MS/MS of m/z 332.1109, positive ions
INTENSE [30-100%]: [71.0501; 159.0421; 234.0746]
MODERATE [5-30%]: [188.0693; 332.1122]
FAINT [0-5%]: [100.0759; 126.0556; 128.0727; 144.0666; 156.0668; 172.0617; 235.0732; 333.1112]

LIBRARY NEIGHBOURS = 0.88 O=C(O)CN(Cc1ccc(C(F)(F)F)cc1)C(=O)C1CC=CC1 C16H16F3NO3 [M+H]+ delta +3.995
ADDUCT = [M+H]+
FORMULA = C15H16F3NO4
FRAGMENTS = 234.0746 C10H11F3NO2+; 188.0693 C9H9F3N+; 172.0617 C7H10NO4+; 159.0421 C8H6F3+; 71.0501 C4H7O+
SMILES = O=C(O)CN(Cc1ccc(C(F)(F)F)cc1)C(=O)C1CCCO1
NAME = 2-[1-(oxolan-2-yl)-N-{[4-(trifluoromethyl)phenyl]methyl}formamido]acetic acid
INSTRUMENT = Bruker timsTOF Pro 2
COLLISION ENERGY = 20 eV
CCS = 172.5
